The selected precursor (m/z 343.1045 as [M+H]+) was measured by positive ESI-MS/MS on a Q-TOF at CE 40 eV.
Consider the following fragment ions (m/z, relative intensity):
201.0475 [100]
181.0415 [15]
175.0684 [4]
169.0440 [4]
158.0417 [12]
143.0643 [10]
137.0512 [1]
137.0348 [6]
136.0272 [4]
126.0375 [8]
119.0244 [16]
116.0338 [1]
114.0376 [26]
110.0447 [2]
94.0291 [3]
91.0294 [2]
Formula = C14H16F2N4O2S
Smiles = CC(CNC(=O)Nc1cccc(OCC(F)F)n1)c1nccs1
Name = 1-[6-(2,2-difluoroethoxy)pyridin-2-yl]-3-[2-(1,3-thiazol-2-yl)propyl]urea
